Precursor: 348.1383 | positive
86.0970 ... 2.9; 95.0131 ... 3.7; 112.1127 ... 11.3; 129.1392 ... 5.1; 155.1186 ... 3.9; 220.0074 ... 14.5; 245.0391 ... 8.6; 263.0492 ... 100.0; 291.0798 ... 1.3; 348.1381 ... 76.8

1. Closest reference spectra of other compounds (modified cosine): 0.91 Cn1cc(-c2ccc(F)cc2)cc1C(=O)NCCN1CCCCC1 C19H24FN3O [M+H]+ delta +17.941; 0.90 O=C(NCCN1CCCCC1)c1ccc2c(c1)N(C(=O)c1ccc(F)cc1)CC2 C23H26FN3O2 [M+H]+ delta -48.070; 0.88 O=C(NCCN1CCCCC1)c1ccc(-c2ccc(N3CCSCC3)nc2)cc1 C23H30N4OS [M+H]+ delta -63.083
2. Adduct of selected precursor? [M+H]+
3. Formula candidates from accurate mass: C11H27Cl2N5OS (-0.9 ppm), C17H21N3O3S (+1.9 ppm), C15H23F2N3S2 (+2.5 ppm), C19H22ClNO3 (+6.3 ppm), C12H25ClF2N3O2P (-8.9 ppm); 71 CHNOPSFCl formulas within 10 ppm
4. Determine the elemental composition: C17H21N3O3S
5. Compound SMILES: O=C(Nc1ccsc1C(=O)NCCN(CC)C1CC1)c1ccoc1
6. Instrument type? Bruker timsTOF Pro 2
7. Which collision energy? 20 eV
8. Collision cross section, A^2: 180.0
